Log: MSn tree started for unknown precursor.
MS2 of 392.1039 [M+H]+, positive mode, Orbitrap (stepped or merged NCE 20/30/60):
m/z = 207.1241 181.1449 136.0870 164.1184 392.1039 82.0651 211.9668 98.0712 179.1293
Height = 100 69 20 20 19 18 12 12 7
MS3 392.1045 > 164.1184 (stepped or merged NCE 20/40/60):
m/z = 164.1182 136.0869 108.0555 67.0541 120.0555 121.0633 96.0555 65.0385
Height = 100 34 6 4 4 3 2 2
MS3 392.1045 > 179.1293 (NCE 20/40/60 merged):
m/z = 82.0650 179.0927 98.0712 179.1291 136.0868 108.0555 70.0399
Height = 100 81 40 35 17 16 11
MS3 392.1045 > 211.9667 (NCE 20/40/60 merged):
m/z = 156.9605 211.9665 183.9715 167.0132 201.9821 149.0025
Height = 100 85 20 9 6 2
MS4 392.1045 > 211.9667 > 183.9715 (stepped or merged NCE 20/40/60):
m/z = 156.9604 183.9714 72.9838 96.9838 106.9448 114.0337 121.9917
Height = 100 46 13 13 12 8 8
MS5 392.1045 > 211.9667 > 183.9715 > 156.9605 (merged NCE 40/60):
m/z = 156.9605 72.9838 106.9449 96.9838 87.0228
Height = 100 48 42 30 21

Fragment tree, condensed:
C18H20Cl2N5O+ -(C9H6Cl2N2O)-> C9H14N3+
C18H20Cl2N5O+ -(C9H5Cl2NO)-> C9H15N4+
C18H20Cl2N5O+ -(C9H16N4)-> C9H4Cl2NO+ -(CO)-> C8H4Cl2N+ -(CHN)-> C7H3Cl2+
FORMULA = C18H19Cl2N5O
SMILES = CCn1cnnc1C1CCN(C(=O)c2cc3c(Cl)c(Cl)ccc3[nH]2)CC1
